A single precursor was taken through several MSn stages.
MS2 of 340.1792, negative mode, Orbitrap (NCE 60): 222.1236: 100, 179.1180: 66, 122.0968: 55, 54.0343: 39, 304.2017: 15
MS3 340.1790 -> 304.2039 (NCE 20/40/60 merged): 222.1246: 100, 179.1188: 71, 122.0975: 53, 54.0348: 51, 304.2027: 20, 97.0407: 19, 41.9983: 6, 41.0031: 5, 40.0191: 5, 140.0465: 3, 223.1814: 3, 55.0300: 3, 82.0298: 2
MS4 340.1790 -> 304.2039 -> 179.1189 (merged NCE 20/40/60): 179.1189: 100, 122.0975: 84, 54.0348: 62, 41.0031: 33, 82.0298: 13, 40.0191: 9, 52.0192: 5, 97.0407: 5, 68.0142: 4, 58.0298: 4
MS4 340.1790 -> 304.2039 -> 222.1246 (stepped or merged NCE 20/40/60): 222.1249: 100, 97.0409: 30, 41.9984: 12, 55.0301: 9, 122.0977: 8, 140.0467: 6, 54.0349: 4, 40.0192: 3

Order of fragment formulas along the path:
C17H27ClN3O2- -(ClH)-> C17H26N3O2- -(C7H11NO)-> C10H15N2O-
C17H27ClN3O2- -(ClH)-> C17H26N3O2- -(C6H10)-> C11H16N3O2-
{"adduct": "[M+Cl]-", "formula": "C17H27N3O2", "smiles": "C1CCCC(n2c(NC)cc(=O)n(C3CCCCC3)c2=O)C1"}
